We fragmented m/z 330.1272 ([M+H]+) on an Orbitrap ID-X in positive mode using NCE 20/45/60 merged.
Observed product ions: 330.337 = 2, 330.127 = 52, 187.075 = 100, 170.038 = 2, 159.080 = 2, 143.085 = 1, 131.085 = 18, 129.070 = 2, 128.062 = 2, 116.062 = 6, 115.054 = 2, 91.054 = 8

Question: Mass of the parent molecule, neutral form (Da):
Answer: 329.1198
Question: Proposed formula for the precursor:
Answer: C17H20N3O2S+
Question: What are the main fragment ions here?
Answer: 187.075 C12H11O2+; 131.085 C10H11+; 116.062 C9H8+
Question: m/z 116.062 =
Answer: C9H8+
Question: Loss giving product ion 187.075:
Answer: C5H9N3S
Question: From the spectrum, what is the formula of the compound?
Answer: C17H19N3O2S
Question: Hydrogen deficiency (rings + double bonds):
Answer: 10
Question: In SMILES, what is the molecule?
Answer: CCCc1nnc(NC(=O)c2oc3cc(C)c(C)cc3c2C)s1
Question: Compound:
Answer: 3,5,6-trimethyl-N-(5-propyl-1,3,4-thiadiazol-2-yl)-1-benzofuran-2-carboxamide
